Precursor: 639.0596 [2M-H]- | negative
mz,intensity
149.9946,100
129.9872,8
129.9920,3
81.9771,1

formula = C9H10F2N6OS2
precursor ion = C18H19F4N12O2S4-
fragments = 149.9946 C3H2F2N3S-; 129.9872 C3HFN3S-
smiles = CNc1nc(CNC(=O)Nc2nnc(C(F)F)s2)cs1
instrument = Bruker timsTOF Pro 2
collision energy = 60 eV
ccs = 214.6
